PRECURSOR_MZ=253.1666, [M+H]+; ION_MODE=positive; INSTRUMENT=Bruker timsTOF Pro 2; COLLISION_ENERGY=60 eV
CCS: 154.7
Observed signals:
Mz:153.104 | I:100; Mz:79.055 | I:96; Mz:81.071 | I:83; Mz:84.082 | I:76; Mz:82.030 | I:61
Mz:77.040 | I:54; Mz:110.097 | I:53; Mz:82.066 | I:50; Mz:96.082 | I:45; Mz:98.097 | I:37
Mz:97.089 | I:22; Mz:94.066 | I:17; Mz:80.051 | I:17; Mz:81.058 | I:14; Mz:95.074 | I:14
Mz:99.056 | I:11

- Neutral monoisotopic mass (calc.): 252.1586
- m/z 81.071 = C6H9+
- Determine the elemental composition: C12H20N4O2
- Index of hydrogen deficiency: 5
- Predicted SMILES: CNC(=O)NCC1CCCCN1Cc1ccon1
